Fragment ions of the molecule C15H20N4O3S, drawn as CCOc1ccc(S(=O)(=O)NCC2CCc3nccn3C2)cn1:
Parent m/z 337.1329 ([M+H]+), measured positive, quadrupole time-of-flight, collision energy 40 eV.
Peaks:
m=82.0525 i=32
m=95.0603 i=23
m=96.0682 i=47
m=121.0762 i=76
m=122.0676 i=15
m=122.0839 i=63
m=135.0918 i=14
m=151.1106 i=16
m=152.1179 i=10
m=186.0224 i=10
m=309.1015 i=100
m=337.1328 i=72
